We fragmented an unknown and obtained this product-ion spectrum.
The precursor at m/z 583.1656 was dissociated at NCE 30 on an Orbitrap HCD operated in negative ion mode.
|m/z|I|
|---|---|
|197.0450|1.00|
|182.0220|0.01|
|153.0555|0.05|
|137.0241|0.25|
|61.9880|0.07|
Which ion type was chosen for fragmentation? [M-H]-. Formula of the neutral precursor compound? C26H32O15. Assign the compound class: Tannins / Hydrolyzable tannins. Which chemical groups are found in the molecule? ester, phenol, alcohol, methoxy, glycoside, benzene ring. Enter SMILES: COc1cc(C(=O)OCC2(O)COC(OC3C(Oc4ccc(O)cc4)OC(CO)C(O)C3O)C2O)cc(OC)c1O. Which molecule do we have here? Seguinoside F.
